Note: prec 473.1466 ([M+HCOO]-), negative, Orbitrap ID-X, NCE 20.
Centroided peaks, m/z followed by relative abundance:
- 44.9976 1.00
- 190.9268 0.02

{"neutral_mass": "428.1485", "formula": "C24H20N4O4", "smiles": "O=C1C2C3C=CC(C2C(=O)N1Cc1cccnc1)C1C(=O)N(Cc2cccnc2)C(=O)C31"}
